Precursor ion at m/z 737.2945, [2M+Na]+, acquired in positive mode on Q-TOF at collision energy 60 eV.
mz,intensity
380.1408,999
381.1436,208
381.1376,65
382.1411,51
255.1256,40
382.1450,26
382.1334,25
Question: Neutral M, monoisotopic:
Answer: 357.1511
Question: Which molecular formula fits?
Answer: C19H23N3O2S
